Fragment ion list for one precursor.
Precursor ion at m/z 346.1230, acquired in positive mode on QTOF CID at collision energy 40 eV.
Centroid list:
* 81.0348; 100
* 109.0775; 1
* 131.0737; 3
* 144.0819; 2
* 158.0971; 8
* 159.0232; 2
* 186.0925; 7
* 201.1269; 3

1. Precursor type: [M+H]+
2. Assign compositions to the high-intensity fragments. 186.0925 C12H12NO+, 158.0971 C11H12N+, 81.0348 C5H5O+
3. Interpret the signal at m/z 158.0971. C11H12N+
4. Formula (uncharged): C17H19N3O3S
5. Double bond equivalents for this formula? 10
6. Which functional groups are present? aniline nitrogen, sulfonamide, benzene ring, furan, imidazole
7. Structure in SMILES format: Cc1ccc(N(Cc2ccco2)S(=O)(=O)c2cn(C)c(C)n2)cc1
